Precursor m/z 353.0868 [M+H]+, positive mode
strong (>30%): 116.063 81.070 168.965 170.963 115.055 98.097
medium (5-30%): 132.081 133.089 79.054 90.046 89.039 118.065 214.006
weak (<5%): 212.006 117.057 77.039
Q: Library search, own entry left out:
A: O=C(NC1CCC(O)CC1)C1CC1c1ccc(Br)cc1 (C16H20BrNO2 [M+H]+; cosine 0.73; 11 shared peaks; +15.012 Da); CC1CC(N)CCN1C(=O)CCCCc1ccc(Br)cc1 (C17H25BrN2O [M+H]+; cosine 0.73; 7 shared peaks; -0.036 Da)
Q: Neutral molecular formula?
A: C16H21BrN2O2
Q: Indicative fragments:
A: 77.039 = phenyl
Q: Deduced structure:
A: c1cc(Br)ccc1C1CC1NC(=O)NC1CCCCC1O
Q: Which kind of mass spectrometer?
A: Bruker timsTOF Pro 2
Q: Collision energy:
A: 60 eV
Q: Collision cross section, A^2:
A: 176.1
